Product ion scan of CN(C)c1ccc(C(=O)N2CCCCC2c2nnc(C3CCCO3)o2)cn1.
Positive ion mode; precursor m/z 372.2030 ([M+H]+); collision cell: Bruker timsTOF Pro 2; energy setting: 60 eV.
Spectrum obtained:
79.043 : 5
80.050 : 4
92.050 : 4
93.058 : 5
94.066 : 33
104.050 : 2
106.053 : 5
121.077 : 8
149.072 : 100
